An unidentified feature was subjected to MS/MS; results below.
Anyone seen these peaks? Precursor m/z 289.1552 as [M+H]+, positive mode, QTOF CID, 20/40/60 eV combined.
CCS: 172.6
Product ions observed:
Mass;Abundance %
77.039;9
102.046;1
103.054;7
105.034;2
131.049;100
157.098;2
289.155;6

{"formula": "C16H20N2O3", "smiles": "O=C(O)CCN1CCN(Cc2cc3ccccc3o2)CC1"}
